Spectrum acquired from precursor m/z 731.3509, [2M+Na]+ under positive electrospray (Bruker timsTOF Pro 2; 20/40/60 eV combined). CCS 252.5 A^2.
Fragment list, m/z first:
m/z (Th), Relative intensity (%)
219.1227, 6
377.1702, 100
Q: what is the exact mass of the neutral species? 354.1804. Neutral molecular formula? C18H22N6O2. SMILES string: C(C1CC(OC)CN1C(=O)Cn1cc2ccccc2n1)n1ccc(N)n1.
